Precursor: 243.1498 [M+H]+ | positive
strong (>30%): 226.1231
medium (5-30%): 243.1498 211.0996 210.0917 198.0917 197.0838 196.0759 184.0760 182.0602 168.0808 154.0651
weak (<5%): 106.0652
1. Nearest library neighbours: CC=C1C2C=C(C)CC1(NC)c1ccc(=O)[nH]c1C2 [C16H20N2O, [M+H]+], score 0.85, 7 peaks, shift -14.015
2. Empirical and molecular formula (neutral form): C15H18N2O
3. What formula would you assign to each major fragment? 226.1231 C15H16NO+; 211.0996 C14H13NO+; 210.0917 C14H12NO+; 198.0917 C13H12NO+; 197.0838 C13H11NO+; 196.0759 C13H10NO+; 184.0760 C12H10NO+; 182.0602 C12H8NO+
4. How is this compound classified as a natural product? Alkaloids; Pseudoalkaloids
5. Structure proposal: CC=C1C2C=C(C)CC1(N)c1ccc(=O)[nH]c1C2
6. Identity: Huperzine A
7. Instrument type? Orbitrap ID-X
8. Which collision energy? stepped or merged NCE 20/45/60
